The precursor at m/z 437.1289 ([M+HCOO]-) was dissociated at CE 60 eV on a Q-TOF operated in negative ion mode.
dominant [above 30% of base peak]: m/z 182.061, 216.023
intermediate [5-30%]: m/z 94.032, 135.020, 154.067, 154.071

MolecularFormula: C23H21ClN2O2. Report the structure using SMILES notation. c1ccc(C2(CNC(=O)c3ccc(=O)n(Cc4ccccc4Cl)c3)CC2)cc1. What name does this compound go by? 1-[(2-chlorophenyl)methyl]-6-oxo-N-[(1-phenylcyclopropyl)methyl]-1,6-dihydropyridine-3-carboxamide.
